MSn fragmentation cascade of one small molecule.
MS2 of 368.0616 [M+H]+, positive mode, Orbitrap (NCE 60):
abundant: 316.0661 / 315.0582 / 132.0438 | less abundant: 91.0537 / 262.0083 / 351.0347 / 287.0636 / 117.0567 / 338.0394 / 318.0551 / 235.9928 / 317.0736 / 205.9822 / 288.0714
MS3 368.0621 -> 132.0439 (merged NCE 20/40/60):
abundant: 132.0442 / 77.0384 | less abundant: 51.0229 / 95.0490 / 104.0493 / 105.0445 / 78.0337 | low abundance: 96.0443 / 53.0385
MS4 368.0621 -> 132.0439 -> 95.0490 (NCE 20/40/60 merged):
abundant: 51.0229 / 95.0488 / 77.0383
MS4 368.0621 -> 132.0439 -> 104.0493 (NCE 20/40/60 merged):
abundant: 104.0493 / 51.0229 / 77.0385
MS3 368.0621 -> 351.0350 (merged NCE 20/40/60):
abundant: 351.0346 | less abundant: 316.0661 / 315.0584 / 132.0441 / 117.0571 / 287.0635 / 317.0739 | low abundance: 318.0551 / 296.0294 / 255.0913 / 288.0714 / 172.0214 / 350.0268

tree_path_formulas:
C19H15ClN3OS+ -(H3N)-> C19H12ClN2OS+
What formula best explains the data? C19H14ClN3OS. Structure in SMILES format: Nn1c(Cc2ccccc2)nc2scc(-c3ccc(Cl)cc3)c2c1=O.
